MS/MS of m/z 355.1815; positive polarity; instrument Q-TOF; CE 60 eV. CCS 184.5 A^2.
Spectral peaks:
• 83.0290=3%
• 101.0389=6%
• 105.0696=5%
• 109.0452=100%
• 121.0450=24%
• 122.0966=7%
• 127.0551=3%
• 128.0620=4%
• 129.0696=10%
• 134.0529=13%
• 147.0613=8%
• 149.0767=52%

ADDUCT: [M+H]+
FORMULA: C21H23FN2O2
GROUPS: amide; benzene ring; aryl fluoride
SMILES: Cc1cccc(C)c1NC(=O)CNC(=O)C1(c2cccc(F)c2)CCC1
NAME: N-(2,6-dimethylphenyl)-2-{[1-(3-fluorophenyl)cyclobutyl]formamido}acetamide
